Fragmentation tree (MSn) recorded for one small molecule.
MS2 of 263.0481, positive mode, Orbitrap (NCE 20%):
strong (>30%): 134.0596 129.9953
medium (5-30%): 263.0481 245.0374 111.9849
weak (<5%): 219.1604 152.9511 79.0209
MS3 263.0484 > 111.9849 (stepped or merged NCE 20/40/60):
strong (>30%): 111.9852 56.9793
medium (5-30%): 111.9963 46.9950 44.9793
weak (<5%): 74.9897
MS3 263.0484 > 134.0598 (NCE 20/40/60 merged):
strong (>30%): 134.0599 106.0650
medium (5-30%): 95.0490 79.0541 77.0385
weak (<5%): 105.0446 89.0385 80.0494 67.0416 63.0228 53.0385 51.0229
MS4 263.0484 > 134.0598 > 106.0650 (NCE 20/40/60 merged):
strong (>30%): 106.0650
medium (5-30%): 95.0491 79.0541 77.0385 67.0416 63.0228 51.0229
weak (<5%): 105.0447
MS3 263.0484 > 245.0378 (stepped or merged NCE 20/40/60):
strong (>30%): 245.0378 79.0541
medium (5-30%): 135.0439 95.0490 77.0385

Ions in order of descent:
C12H11N2O3S+ -(C8H9NO2)-> C4H2NOS+
C12H11N2O3S+ -(C4H3NO2S)-> C8H8NO+ -(CO)-> C7H8N+
C12H11N2O3S+ -(H2O)-> C12H9N2O2S+
Adduct: [M+H]+
Formula: C12H10N2O3S
Smiles: Cc1cc(NC(=O)c2cscn2)ccc1C(=O)O
